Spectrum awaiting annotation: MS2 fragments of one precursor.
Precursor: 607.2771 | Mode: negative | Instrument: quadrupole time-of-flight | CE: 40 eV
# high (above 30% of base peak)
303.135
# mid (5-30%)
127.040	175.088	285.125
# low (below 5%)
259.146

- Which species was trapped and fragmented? [2M-H]-
- The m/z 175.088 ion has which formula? C10H11N2O-
- Molecular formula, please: C16H20N2O4
- Proposed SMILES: CC(C)(CC(=O)Nc1cccc(N2CCCC2=O)c1)C(=O)O
